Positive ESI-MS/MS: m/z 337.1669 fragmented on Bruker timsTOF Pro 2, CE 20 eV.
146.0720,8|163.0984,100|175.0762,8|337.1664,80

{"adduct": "[M+H]+", "formula": "C19H20N4O2", "precursor_ion": "C19H21N4O2+", "fragments": "175.0762 C11H11O2+, 163.0984 C8H11N4+, 146.0720 C8H8N3+", "smiles": "O=C(NCCc1nnc2ccccn12)c1cc2c(cc1O)CCCC2", "name": "3-hydroxy-N-(2-{[1,2,4]triazolo[4,3-a]pyridin-3-yl}ethyl)-5,6,7,8-tetrahydronaphthalene-2-carboxamide"}
